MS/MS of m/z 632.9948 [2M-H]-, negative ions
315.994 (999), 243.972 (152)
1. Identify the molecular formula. C9H10F3NO4S2
2. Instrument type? Bruker timsTOF Pro 2
3. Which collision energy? 20 eV
4. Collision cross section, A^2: 219.7
